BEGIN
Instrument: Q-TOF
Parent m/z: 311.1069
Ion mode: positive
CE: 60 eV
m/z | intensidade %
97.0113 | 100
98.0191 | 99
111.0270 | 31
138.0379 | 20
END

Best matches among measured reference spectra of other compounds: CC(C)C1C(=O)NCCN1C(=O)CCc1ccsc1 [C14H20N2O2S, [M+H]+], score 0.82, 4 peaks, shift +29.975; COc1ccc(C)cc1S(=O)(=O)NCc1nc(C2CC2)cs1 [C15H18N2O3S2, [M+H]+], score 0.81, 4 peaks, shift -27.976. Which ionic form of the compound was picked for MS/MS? [M+H]+. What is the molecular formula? C14H18N2O4S. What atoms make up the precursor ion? C14H19N2O4S+. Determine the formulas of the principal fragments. 138.0379 C7H8NS+; 111.0270 C6H7S+. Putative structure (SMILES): CCOC(=O)C(C)(C)c1csc(CN2C(=O)CCC2=O)n1.
